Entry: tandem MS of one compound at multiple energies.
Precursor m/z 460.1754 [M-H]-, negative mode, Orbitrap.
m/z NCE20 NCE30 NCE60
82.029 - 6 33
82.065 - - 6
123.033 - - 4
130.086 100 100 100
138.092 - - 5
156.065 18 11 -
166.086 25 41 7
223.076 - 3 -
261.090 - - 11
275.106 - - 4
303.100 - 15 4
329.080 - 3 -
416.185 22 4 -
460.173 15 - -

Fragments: 416.185 C26H26NO4-, 303.100 C20H15O3-, 261.090 C18H13O2-, 156.065 C7H10NO3-, 130.086 C6H12NO2-, 82.029 C4H4NO-
Formula: C27H27NO6
Smiles: Cc1oc2cc3oc(=O)c(CC(=O)NC(CC(C)C)C(=O)O)c(C)c3cc2c1-c1ccccc1
Name: EiM07-29288
